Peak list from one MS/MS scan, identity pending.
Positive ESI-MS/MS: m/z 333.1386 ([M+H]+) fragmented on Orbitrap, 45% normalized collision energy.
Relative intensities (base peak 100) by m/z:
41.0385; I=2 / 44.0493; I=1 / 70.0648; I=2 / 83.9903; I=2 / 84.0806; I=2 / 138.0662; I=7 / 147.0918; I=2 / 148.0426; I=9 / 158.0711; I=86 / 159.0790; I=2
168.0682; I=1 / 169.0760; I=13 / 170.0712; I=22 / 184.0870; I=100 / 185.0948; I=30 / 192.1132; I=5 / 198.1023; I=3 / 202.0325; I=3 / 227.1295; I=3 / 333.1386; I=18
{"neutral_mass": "332.1307", "formula": "C16H20N4O2S", "groups": "aniline nitrogen; sulfonamide; benzene ring; pyrimidine", "smiles": "C1(S(=O)(=O)N(C)CC2CN(c3ncnc4ccccc34)C2)CC1"}
